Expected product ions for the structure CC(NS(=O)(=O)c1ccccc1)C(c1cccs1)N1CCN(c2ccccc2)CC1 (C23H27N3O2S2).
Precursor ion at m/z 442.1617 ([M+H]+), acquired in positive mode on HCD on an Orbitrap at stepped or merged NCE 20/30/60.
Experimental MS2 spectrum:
{53.038, 2} (C4H5+); {77.038, 18} (C6H5+); {94.065, 10} (C6H8N+); {95.049, 19}; {97.010, 6} (C5H5S+); {98.018, 3} (C5H6S+); {105.044, 6}; {105.057, 2} (C7H7N+); {111.026, 3}; {120.080, 3} (C8H10N+); {122.018, 5} (C7H6S+); {124.021, 3} (C6H6NS+); {138.037, 27} (C7H8NS+); {139.045, 100} (C7H9NS+); {141.000, 7} (C6H5O2S+); {163.123, 23} (C10H15N2+); {280.046, 72} (C13H14NO2S2+); {442.162, 7} (C23H28N3O2S2+)
